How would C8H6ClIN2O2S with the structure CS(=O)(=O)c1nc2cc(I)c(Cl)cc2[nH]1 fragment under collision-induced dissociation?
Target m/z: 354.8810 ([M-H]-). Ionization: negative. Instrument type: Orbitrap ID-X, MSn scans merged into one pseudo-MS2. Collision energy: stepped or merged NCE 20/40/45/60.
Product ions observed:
m/z	I(rel) (%)
74.0035	49.1
86.0036	26.7
113.0145	67.1
114.0223	16.3
126.9049	100.0
147.9833	21.5
148.9910	49.2
193.0075	21.3
227.9765	82.1
274.8878	17.5
275.8947	30.5
354.8805	62.9
